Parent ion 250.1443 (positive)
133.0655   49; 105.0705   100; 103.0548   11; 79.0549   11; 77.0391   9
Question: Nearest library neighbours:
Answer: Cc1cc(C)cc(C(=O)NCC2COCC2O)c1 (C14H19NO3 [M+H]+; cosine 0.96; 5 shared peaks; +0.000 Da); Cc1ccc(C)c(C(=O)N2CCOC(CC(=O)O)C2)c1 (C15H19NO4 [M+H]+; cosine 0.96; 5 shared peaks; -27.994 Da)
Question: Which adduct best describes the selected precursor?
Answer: [M+H]+
Question: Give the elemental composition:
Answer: C14H19NO3
Question: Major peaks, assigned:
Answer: 133.0655 C9H9O+; 105.0705 C8H9+; 103.0548 C8H7+
Question: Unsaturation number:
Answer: 6
Question: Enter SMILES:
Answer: Cc1cccc(C)c1C(=O)NCC(C)CC(=O)O
Question: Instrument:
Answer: Bruker timsTOF Pro 2
Question: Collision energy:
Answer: 40 eV
Question: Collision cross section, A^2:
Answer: 155.5
